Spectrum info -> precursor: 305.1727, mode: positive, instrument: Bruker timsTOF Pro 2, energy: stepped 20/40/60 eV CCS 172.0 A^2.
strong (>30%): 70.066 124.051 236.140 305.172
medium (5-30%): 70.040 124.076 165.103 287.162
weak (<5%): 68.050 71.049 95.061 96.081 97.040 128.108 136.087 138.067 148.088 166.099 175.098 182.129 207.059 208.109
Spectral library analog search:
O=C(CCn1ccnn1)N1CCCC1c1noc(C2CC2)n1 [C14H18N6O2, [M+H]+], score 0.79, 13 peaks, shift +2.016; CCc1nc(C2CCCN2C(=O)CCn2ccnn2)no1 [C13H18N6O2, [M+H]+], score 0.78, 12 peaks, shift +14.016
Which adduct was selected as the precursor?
[M+H]+
Based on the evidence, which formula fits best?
C14H20N6O2
Name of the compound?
1-{2-[5-(propan-2-yl)-1,2,4-oxadiazol-3-yl]pyrrolidin-1-yl}-3-(1H-1,2,4-triazol-1-yl)propan-1-one
Best-matching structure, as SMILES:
C(=O)(CCn1cncn1)N1CCCC1c1noc(C(C)C)n1
